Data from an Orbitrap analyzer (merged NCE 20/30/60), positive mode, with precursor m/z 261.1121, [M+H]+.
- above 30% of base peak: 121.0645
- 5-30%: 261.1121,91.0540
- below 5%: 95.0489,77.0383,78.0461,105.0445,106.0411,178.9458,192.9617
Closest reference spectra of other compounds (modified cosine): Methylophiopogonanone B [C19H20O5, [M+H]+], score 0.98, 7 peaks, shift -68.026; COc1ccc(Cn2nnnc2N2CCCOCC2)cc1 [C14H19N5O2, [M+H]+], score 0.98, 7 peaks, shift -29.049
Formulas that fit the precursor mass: C15H16O4 (-0.1 ppm), C6H18FN4O4P (-0.6 ppm), C7H18ClFN4O3 (-1.2 ppm), C10H17ClN4O2 (+3.2 ppm), C8H13F5N4 (-4.7 ppm); 11 CHNOPSFCl formulas within 5 ppm
Formula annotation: C15H16O4
Peak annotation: 121.0645 C8H9O+; 95.0489 C6H7O+; 91.0540 C7H7+
Class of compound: Kavalactones
What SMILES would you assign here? COc1ccc(CCc2cc(OC)cc(=O)o2)cc1
Title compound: 7,8-Dihydroyangonin
